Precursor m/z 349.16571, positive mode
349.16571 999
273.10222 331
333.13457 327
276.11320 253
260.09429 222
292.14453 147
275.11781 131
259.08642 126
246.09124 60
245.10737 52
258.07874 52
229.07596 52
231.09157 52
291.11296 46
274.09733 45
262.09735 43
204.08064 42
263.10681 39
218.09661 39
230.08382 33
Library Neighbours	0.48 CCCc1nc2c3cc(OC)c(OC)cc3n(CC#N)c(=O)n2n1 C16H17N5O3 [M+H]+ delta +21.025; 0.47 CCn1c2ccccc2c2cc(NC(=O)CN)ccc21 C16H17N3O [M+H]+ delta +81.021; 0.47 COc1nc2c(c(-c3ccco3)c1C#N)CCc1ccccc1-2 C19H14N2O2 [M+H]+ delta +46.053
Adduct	[M+H]+
Formula	C20H20N4O2
Fragments	333.13457 C19H17N4O2+; 292.14453 C18H18N3O+; 276.11320 C17H14N3O+; 275.11781 C18H15N2O+; 273.10222 C18H13N2O+; 260.09429 C17H12N2O+; 259.08642 C17H11N2O+; 245.10737 C17H13N2+
Class	Organoheterocyclic compounds > Pyridines and derivatives > Bipyridines and oligopyridines
Smiles	c1nc(C(=O)NC)ccc1-c1cnc(N)c(-c2ccc(O)cc2)c1CC
Instrument	Orbitrap ID-X, MSn scans merged into one pseudo-MS2
Collision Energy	merged NCE 20/40/60
